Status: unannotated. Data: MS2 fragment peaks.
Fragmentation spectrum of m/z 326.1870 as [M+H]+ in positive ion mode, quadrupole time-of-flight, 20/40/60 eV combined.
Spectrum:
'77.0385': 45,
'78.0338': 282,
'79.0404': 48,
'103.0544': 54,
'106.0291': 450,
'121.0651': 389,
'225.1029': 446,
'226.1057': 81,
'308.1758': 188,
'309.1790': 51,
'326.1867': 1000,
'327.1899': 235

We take [M+H]+, so the intact neutral weighs 326.1870 - 1.0073 = 325.1797 Da.
Even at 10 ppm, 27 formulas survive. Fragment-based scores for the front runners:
C19H23N3O2 +2.1 ppm, 82%
C14H24ClN7 +4.8 ppm, 73%
C12H20FN9O +6.9 ppm, 82%
Tied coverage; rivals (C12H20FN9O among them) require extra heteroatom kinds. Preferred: C19H23N3O2, +2.1 ppm, RDBE 10.
Proposed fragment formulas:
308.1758 C19H22N3O+, loss of water (H2O)
225.1029 C14H13N2O+, loss of C5H11NO
106.0291 C6H4NO+, loss of C13H20N2O
103.0544 C8H7+, loss of C11H17N3O2
78.0338 C5H4N+, loss of C14H20N2O2
77.0385 C6H5+, loss of C13H19N3O2; phenyl
Each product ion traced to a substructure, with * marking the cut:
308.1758 *C1CCN(CCc2ccc(NC(=O)c3ccncc3)cc2)CC1
225.1029 *CCc1ccc(NC(=O)c2ccncc2)cc1
106.0291 *C(=O)c1ccncc1
103.0544 *CCc1ccc(*)cc1
Candidate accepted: O=C(Nc1ccc(CCN2CCC(O)CC2)cc1)c1ccncc1, C19H23N3O2.
